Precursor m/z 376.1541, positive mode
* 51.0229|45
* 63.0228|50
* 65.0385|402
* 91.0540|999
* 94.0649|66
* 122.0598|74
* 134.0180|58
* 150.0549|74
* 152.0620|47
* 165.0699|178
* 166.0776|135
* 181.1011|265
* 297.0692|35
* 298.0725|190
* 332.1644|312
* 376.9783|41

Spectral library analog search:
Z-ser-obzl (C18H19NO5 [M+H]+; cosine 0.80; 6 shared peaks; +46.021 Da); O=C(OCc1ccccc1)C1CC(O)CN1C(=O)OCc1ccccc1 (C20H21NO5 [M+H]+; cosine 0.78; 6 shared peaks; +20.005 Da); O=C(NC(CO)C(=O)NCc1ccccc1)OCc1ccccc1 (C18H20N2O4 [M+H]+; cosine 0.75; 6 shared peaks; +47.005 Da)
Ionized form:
[M+H-H2O]+
Determine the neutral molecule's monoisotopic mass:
393.1576
Identify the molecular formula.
C23H23NO5
For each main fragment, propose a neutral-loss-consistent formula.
332.1644 C22H22NO2+; 166.0776 C13H10+; 165.0699 C13H9+; 150.0549 C8H8NO2+; 91.0540 C7H7+
Which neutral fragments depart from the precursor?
CO2 (carbon dioxide) to 332.1644
Unsaturation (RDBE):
13
Functional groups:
carboxylic acid; alcohol; primary amine; benzene ring
Top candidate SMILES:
NC(C(=O)O)C(O)c1ccc(OCc2ccccc2)c(OCc2ccccc2)c1
Instrument:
Orbitrap ID-X, MSn scans merged into one pseudo-MS2
Energy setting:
stepped or merged NCE 20/30/40/60
